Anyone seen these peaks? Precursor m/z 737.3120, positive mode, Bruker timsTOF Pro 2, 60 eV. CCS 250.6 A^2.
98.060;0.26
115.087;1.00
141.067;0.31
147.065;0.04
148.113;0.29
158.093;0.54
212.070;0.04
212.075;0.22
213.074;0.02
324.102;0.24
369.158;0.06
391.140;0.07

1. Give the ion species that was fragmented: [2M+H]+
2. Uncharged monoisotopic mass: 368.1518
3. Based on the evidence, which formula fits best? C16H24N4O4S
4. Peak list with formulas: 369.158 C16H25N4O4S+, 158.093 C6H12N3O2+, 141.067 C6H9N2O2+, 115.087 C5H11N2O+, 98.060 C5H8NO+
5. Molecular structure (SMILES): O=S(=O)(c1ccc(C(C)NC(=O)NCC2CCC(=O)N2)cc1)N(C)C
